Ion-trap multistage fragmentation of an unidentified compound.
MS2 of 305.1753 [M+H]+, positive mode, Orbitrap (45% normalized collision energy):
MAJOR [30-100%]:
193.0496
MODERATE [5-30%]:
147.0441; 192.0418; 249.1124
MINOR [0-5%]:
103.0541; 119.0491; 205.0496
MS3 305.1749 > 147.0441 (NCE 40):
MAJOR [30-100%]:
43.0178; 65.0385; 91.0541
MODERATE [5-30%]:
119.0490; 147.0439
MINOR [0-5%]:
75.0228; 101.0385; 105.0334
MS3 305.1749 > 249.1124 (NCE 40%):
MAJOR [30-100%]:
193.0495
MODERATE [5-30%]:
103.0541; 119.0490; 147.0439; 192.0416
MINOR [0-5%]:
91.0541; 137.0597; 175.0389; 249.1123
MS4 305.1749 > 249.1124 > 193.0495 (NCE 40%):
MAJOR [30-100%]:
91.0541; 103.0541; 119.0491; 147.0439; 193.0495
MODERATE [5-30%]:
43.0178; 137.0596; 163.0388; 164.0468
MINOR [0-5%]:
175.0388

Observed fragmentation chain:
C18H25O4+ -(C9H18O2)-> C9H7O2+
C18H25O4+ -(C4H8)-> C14H17O4+ -(C4H8)-> C10H9O4+
Question: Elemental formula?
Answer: C18H24O4
Question: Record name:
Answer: 7,8-dibutoxy-4-methyl-2H-chromen-2-one
Question: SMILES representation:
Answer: CCCCOc1ccc2c(C)cc(=O)oc2c1OCCCC
